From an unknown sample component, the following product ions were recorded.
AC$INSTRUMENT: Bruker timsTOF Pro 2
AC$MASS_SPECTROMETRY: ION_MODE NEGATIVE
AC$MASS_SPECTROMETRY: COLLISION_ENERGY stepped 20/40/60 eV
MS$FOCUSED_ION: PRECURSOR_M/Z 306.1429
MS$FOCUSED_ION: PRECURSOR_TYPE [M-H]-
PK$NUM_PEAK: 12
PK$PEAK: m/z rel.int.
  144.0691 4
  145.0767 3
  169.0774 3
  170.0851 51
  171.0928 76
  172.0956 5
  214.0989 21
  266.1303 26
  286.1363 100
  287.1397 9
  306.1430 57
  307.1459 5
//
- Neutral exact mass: 307.1496
- Write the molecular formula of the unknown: C16H19F2N3O
- RDB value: 8
- What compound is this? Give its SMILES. Cc1c(C(=O)NCCC(C)(F)F)ccc2cnc(C3CC3)n12
